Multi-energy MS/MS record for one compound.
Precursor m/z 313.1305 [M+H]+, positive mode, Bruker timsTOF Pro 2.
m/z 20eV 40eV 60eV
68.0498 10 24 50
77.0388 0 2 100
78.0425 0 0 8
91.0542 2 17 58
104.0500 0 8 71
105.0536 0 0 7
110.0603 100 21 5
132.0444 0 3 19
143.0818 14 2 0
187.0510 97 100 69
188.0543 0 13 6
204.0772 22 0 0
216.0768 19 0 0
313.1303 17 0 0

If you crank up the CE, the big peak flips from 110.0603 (C6H8NO+) to 77.0388 (C6H5+).
Q: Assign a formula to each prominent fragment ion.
216.0768 C11H10N3O2+, 204.0772 C10H10N3O2+, 187.0510 C10H7N2O2+, 110.0603 C6H8NO+, 77.0388 C6H5+, 68.0498 C4H6N+
What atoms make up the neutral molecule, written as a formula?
C16H16N4O3
Annotated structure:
Cc1noc(C)c1CNC(=O)c1nn(-c2ccccc2)cc1O
Known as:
N-[(3,5-dimethyl-1,2-oxazol-4-yl)methyl]-4-hydroxy-1-phenyl-1H-pyrazole-3-carboxamide
